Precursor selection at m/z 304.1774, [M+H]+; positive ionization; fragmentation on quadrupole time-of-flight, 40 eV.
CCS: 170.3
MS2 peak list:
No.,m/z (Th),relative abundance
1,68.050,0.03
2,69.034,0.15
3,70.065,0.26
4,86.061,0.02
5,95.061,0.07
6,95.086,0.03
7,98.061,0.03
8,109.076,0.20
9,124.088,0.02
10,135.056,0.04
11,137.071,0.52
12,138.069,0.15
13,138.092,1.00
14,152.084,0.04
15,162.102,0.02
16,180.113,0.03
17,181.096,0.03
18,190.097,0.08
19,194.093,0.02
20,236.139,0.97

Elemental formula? C15H21N5O2. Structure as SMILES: N1(C(=O)CCCn2cccn2)CCCC1c1noc(CC)n1.
